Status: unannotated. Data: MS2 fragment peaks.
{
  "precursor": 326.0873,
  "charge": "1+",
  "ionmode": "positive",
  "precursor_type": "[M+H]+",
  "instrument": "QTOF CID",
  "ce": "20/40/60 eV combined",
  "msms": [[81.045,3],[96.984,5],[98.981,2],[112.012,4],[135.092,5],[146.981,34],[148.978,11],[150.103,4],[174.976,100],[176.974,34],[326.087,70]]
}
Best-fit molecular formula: C15H14ClF2N3O. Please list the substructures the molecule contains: amide; benzene ring; piperidine; pyrazole; aryl fluoride; aryl chloride. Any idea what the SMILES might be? c1c(F)c(F)cc(Cl)c1C(=O)N1CCCC(c2ccn[nH]2)C1.
